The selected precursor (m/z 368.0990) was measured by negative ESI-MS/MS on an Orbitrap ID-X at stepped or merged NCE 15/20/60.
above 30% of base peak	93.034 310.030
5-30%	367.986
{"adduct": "[M+Cl]-", "formula": "C14H18F3N3O3", "rdbe": "6", "smiles": "CC(C(=O)NCC1CCOCC1)n1nc(C(F)(F)F)ccc1=O"}
